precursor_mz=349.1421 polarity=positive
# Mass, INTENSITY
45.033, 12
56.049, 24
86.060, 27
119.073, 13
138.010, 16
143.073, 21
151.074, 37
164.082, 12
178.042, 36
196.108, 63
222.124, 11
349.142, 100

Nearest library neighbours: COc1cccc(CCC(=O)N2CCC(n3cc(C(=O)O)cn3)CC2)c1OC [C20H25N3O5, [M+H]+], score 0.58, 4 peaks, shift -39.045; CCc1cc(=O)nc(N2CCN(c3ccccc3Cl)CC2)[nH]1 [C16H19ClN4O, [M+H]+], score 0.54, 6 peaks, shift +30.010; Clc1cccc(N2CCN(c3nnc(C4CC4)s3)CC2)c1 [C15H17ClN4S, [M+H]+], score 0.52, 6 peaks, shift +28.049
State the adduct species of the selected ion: [M+H]+
Candidate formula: C17H21ClN4O2
Molecular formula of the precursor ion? C17H22ClN4O2+
Label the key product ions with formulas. 196.108 C9H14N3O2+, 178.042 C10H9ClN+, 56.049 C3H6N+
Structural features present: methoxy, aniline nitrogen, benzene ring, piperazine, pyrimidine, aryl chloride
Give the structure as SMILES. COCc1nc(OC)cc(N2CCN(c3cccc(Cl)c3)CC2)n1
Instrument: Orbitrap ID-X
Energy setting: NCE 20/45/60 merged
